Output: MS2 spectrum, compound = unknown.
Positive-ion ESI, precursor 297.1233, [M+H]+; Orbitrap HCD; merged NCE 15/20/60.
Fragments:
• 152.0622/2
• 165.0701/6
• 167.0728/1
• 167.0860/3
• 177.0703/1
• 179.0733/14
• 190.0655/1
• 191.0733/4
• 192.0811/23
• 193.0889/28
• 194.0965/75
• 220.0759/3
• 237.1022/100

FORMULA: C17H16N2O3
RDBE: 11
CLASS: Dibenzazepines
GROUPS: ester, urea, benzene ring
NAME: Eslicarbazepine acetate
SMILES: CC(=O)OC1Cc2ccccc2N(C(N)=O)c2ccccc21
